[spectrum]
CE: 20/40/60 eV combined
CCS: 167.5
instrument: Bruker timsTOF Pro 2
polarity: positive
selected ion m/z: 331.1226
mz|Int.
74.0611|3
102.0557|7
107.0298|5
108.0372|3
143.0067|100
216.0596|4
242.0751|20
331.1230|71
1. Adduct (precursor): [M+H]+
2. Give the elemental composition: C15H20ClFN2O3
3. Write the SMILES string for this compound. CN(CC(=O)O)CC1CN(Cc2ccc(Cl)c(F)c2)CCO1
